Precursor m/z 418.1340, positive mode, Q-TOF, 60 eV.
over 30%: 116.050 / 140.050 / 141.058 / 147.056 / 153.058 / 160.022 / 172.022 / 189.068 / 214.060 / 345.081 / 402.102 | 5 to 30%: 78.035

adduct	[M+H]+
formula	C22H19N5O2S
smiles	Cc1noc2nc(C(C)C)cc(C(=O)Nc3ncc(Cc4ccc(C#N)cc4)s3)c12
